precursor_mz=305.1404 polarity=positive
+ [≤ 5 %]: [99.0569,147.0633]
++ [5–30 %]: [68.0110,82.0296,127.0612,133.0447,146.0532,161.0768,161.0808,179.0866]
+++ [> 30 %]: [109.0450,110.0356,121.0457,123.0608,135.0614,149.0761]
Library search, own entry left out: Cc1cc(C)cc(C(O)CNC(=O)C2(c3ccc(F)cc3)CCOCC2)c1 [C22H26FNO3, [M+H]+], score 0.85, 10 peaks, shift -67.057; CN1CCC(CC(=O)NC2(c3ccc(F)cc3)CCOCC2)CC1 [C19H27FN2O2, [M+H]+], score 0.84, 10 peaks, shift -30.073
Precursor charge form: [M+H]+
Monoisotopic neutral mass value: 304.1336
MolecularFormula: C15H17FN4O2
MS2 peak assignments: 149.0761 C10H10F+; 135.0614 C9H8F+; 123.0608 C8H8F+; 121.0457 C8H6F+; 109.0450 C7H6F+
Identify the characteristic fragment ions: 109.0450 = fluorobenzyl
RDBE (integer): 9
Compound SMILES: Cn1cc(C(=O)NC2(c3ccc(F)cc3)CCOCC2)nn1
MS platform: Bruker timsTOF Pro 2
Which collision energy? 40 eV
CCS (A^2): 262.3
